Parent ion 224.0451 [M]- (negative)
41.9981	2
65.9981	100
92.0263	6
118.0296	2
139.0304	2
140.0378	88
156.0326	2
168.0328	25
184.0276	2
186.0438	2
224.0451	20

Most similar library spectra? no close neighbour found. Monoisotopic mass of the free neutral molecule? 224.0447. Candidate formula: C10H4N6O. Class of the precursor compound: Organooxygen compounds / Carbonyl compounds. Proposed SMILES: n1nnc2nc3c(nn12)-c1ccccc1C3=O. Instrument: Orbitrap ID-X. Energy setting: NCE 15%.
